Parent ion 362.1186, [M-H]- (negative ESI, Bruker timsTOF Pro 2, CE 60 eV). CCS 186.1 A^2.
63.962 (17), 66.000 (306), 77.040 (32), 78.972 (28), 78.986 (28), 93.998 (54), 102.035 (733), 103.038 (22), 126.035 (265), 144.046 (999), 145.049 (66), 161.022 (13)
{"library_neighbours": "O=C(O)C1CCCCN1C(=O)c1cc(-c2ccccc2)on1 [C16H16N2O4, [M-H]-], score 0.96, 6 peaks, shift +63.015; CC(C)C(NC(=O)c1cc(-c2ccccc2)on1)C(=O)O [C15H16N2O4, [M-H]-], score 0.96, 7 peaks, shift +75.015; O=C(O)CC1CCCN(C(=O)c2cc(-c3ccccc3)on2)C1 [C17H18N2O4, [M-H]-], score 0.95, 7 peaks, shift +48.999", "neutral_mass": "363.1253", "formula": "C17H21N3O4S", "smiles": "CS(=O)(=O)NCC1CCCCN1C(=O)c1cc(-c2ccccc2)on1"}
